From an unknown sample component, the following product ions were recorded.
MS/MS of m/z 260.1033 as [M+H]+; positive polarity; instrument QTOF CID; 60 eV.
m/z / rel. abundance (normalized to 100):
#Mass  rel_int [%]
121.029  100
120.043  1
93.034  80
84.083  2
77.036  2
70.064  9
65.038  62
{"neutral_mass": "259.0957", "precursor_ion": "C13H14N3O3+", "fragments": "121.029 C7H5O2+, 93.034 C6H5O+, 70.064 C4H8N+, 65.038 C5H5+", "formula": "C13H13N3O3", "rdbe": "9", "groups": "amide; phenol; benzene ring", "smiles": "O=C(NC1(c2ncon2)CCC1)c1ccccc1O"}
